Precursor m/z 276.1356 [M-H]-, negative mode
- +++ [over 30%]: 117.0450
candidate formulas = C14H19N3O3 (+0.8 ppm), C12H21F2N3S (+1.6 ppm), C9H20ClN7O (+3.9 ppm), C8H20N7O2P (+4.6 ppm); 5 CHNOPSFCl formulas within 5 ppm
formula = C14H19N3O3
rdbe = 7
smiles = CC(O)C(=O)NC(C)(CO)Cn1cnc2ccccc21
instrument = Orbitrap ID-X
collision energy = NCE 60
